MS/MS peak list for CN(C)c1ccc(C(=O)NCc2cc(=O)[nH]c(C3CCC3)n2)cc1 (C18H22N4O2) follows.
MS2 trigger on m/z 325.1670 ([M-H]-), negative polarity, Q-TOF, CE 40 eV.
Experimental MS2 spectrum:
DOMINANT, over 30%: m/z 297.136
INTERMEDIATE, 5 to 30%: m/z 121.040, 147.055, 270.159, 281.105
Ion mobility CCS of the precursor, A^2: 212.0
